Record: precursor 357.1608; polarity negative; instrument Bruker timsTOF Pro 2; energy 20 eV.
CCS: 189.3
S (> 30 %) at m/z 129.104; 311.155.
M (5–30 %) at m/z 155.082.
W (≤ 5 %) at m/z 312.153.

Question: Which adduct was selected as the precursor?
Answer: [M+HCOO]-
Question: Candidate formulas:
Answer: C11H25FN4O3S (-1.7 ppm), C14H24N4O2S (+1.9 ppm), C11H22F2N4O4 (+5.4 ppm), C11H26Cl2N6 (+9.6 ppm); 29 CHNOPSFCl formulas within 10 ppm
Question: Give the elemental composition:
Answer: C14H24N4O2S
Question: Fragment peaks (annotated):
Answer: 311.155 C14H23N4O2S-, 155.082 C7H11N2O2-, 129.104 C6H13N2O-
Question: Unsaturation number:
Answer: 5
Question: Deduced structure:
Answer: O=C(CNC(=O)NC(CC)c1nc(C)cs1)NCC(C)C
Question: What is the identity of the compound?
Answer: 2-({[1-(4-methyl-1,3-thiazol-2-yl)propyl]carbamoyl}amino)-N-(2-methylpropyl)acetamide
